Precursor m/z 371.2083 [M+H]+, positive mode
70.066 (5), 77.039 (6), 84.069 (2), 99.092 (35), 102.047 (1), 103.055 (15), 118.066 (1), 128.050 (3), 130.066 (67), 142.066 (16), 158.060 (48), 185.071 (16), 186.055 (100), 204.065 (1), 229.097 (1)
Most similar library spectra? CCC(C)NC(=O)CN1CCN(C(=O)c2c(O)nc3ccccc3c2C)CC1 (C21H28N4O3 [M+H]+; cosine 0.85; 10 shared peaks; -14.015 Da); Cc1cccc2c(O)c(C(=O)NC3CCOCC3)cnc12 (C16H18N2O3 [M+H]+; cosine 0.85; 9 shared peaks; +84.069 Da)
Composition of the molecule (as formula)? C20H26N4O3
To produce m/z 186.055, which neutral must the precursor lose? C9H19N3O
Connectivity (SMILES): Cc1cccc2c(O)c(C(=O)N3CCN(CC(=O)NC(C)C)CC3)cnc12
MS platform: Bruker timsTOF Pro 2
CE: 60 eV
CCS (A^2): 195.2
